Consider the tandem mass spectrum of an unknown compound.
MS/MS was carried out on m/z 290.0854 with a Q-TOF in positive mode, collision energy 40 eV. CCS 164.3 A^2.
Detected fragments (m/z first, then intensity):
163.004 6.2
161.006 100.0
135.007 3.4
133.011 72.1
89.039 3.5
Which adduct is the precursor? [M+H]+
What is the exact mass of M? 289.0773
Annotated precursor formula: C15H16NO3S+
Exercise: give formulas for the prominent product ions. 161.006 C9H5OS+, 133.011 C8H5S+
Which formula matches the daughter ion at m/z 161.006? C9H5OS+
Neutral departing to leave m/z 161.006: C6H11NO2
Proposed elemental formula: C15H15NO3S
Determine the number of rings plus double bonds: 9
Present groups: ester; amide; methoxy; benzene ring; pyrrolidine; thiophene
Elucidated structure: COC(=O)C1CCCN1C(=O)c1ccc2sccc2c1
